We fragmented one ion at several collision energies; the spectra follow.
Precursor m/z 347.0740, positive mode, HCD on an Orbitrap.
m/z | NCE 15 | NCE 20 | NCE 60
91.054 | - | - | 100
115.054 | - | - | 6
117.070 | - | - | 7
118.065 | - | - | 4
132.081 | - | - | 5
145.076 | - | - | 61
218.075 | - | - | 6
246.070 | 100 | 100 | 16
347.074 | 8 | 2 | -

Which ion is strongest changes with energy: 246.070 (C12H12N3OS+) at the low end, 91.054 (C7H7+) at the high end.
Ion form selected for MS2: [M+H]+
Q: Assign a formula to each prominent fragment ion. 246.070 C12H12N3OS+, 91.054 C7H7+
Molecular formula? C14H14N6OS2
Which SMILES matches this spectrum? Cn1c(Cc2ccccc2)nnc1SCC(=O)Nc1nncs1
